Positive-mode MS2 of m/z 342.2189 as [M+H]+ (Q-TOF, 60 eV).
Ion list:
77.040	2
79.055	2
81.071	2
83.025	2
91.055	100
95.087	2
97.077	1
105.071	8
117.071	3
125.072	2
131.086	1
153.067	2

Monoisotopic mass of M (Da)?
341.2103
What's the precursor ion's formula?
C20H28N3O2+
Major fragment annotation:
105.071 C8H9+, 91.055 C7H7+
Propose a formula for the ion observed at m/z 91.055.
C7H7+
What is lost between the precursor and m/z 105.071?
C12H19N3O2
What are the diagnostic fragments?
91.055 = benzyl/tropylium
Which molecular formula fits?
C20H27N3O2
What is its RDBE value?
9
What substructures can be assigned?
amide; benzene ring
2D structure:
Cc1noc(CCCC(=O)NC(Cc2ccccc2)C2CCCC2)n1
